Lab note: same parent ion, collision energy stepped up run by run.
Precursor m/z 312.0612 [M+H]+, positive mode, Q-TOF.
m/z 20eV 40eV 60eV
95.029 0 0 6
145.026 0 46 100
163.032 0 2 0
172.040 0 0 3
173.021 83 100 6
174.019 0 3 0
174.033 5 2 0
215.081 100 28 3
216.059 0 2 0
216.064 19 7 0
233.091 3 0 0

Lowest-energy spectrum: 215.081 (C10H10F3N2+) on top. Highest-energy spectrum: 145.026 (C7H4F3+) on top.
Formula	C10H12F3N3O3S
Smiles	NS(=O)(=O)NCCNC(=O)c1ccc(C(F)(F)F)cc1
Name	N-[2-(sulfamoylamino)ethyl]-4-(trifluoromethyl)benzamide
